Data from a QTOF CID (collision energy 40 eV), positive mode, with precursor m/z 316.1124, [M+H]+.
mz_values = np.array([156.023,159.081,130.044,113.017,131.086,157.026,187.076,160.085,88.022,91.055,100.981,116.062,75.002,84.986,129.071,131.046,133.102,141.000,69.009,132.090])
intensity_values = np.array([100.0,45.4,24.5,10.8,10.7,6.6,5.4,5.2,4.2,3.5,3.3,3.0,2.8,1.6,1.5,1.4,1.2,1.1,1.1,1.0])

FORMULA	C16H17N3O2S
SMILES	CCc1nnc(NC(=O)Cc2coc3c(C)c(C)ccc23)s1
